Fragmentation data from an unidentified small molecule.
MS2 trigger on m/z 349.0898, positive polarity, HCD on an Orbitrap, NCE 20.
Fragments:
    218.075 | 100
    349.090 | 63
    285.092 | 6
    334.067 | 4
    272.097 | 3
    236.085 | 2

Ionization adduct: [M+H]+. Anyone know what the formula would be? C14H16N6OS2. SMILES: C[S+]([O-])c1nncn1Cc1nc(N)c2c3c(sc2n1)CCCC3.
